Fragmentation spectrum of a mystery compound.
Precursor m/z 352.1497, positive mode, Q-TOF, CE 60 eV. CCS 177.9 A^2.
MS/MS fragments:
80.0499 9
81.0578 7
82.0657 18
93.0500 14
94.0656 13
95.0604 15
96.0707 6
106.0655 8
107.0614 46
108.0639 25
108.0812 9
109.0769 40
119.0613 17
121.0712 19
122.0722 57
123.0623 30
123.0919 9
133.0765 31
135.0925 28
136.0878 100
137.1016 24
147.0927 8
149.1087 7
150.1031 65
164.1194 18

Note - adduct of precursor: [M+H]+
What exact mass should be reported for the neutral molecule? 351.1417
Deduce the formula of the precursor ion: C17H23FN3O2S+
Dominant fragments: 150.1031 C8H12N3+; 133.0765 C8H9N2+; 95.0604 C5H7N2+; 94.0656 C6H8N+; 82.0657 C5H8N+
Composition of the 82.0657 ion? C5H8N+
Precursor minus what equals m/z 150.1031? C9H11FO2S
What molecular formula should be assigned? C17H22FN3O2S
From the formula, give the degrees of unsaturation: 8
Substructure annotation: sulfonamide; benzene ring; pyrazole; aryl fluoride
Molecular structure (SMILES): Cc1ccc(CS(=O)(=O)N(C)C2CCCc3c2cnn3C)cc1F
